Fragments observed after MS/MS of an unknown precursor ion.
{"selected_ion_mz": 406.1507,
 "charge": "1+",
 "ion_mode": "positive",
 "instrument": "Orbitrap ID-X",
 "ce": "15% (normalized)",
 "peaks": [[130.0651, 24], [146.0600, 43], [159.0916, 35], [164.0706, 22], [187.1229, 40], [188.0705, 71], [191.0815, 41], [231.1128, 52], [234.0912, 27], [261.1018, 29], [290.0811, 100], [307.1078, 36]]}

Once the [M+H]+ adduct is accounted for, M = 406.1507 - 1.0073 = 405.1434 Da.
We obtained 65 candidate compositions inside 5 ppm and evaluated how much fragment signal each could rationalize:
C21H19N5O4 -0.7 ppm, 100%
C13H23N7O6S +0.9 ppm, 95%
C12H21FN9O4P -1.0 ppm, 100%
C16H20ClN9O2 +1.4 ppm, 94%
C15H20N9O3P +1.9 ppm, 100%
Candidate C21H19N5O4 preferred (-0.7 ppm, RDBE 15); candidates such as C15H20N9O3P achieve the same coverage only with more heteroatom kinds.
Which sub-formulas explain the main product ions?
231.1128 C13H15N2O2+, loss of C8H5N3O2
188.0705 C11H10NO2+, loss of C10H10N4O2
187.1229 C12H15N2+, loss of C9H5N3O4
159.0916 C10H11N2+, loss of C11H9N3O4; tryptophan immonium
130.0651 C9H8N+, loss of C12H12N4O4; indolylmethyl (quinolinium)
Fragment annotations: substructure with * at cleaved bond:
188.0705 *C(Cc1c[nH]c2ccccc12)C(=O)O
159.0916 *NC(*)Cc1c[nH]c2ccccc12
130.0651 *Cc1c[nH]c2ccccc12
Confirmed: CC(C(=O)NC(Cc1c[nH]c2ccccc12)C(=O)O)n1nnc2ccccc2c1=O (C21H19N5O4).
